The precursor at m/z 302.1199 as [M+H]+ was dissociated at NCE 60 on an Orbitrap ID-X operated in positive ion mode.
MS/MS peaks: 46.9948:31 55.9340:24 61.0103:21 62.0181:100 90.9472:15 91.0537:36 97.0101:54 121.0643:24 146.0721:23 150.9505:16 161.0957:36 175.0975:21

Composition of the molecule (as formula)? C17H19NO2S
Proposed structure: COc1ccc(C2CCN(C(=O)Cc3cccs3)C2)cc1
